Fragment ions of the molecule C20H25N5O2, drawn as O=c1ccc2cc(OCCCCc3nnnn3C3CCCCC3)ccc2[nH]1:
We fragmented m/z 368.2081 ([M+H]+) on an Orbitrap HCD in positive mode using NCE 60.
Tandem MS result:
125.082 <1.000>
162.055 <0.782>
146.060 <0.481>
55.054 <0.412>
174.055 <0.204>
200.071 <0.189>
97.076 <0.186>
55.029 <0.181>
